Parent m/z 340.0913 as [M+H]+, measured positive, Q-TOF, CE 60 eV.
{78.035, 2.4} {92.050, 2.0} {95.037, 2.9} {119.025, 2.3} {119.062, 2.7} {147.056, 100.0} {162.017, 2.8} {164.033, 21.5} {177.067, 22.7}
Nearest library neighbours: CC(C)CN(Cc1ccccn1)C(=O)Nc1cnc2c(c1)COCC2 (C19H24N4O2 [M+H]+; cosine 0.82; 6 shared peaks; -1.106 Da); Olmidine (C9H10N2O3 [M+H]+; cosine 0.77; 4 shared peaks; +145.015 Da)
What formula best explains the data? C15H12F3N3O3
Proposed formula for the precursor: C15H13F3N3O3+
What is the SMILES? O=C(Nc1cnc2c(c1)COCC2)c1ccc(OC(F)(F)F)cn1
